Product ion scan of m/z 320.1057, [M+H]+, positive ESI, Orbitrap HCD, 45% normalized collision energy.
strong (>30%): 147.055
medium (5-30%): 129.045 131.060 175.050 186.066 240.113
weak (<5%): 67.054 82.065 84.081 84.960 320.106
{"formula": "C15H17N3O3S", "smiles": "CS(=O)(=O)C1CCN(C(=O)c2cnc3ccccc3n2)CC1"}
